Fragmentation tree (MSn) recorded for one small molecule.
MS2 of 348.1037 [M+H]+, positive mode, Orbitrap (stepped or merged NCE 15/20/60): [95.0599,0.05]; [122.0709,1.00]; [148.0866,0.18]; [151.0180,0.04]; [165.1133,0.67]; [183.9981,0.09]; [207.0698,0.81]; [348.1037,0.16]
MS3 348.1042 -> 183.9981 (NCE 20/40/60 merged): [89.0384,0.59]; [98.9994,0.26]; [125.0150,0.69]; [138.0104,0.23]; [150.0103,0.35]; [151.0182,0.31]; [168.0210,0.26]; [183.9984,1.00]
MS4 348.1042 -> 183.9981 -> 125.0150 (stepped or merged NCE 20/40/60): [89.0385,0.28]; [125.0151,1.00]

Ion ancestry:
C16H19ClN5S+ -(C8H12N4)-> C8H7ClNS+ -(CHNS)-> C7H6Cl+
FORMULA: C16H18ClN5S
SMILES: c1(N2CCN(C(=S)Nc3ccc(Cl)cc3C)CC2)ncccn1
NAME: N-(4-chloro-2-methylphenyl)-4-(2-pyrimidinyl)-1-piperazinecarbothioamide
